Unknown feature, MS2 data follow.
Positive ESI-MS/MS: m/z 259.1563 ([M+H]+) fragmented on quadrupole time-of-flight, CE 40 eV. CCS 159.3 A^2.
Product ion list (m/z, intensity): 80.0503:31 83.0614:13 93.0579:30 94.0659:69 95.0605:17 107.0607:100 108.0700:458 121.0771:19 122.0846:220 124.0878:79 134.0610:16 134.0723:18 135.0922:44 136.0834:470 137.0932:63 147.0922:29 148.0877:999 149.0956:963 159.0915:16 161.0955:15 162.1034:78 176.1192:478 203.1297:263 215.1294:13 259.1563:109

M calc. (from [M+H]+): 259.1563 - 1.0073 = 258.1490 Da
Note: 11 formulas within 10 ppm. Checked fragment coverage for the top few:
C11H19FN4O2 -0.7 ppm, 44%
C12H23N2O2P -2.7 ppm, 22%
C14H18N4O +3.7 ppm, 76%
C11H22N4OS -9.3 ppm, 34%
C7H15FN10 +9.7 ppm, 76%
C7H15FN10 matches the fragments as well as C14H18N4O; still, the formula is C14H18N4O (+3.7 ppm, RDBE 8).
Breaking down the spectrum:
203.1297 C11H15N4+, loss of C3H4O
176.1192 C10H14N3+, loss of C4H5NO
148.0877 C8H10N3+, loss of C6H9NO
124.0878 C6H10N3+, loss of C8H9NO
122.0846 C7H10N2+, loss of C7H9N2O
108.0700 C6H8N2+, loss of C8H11N2O
107.0607 C6H7N2+, loss of C8H12N2O
Assign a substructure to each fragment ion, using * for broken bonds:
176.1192 *C1CCCN1c1cc(C)nc(C)n1
148.0877 *CCN(*)c1cc(C)nc(C)n1
124.0878 *N(*)c1cc(C)nc(C)n1
108.0700 *c1cc(C)nc(C)n1
Best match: Cc1cc(N2CCCC2c2cc(C)on2)nc(C)n1 [C14H18N4O]
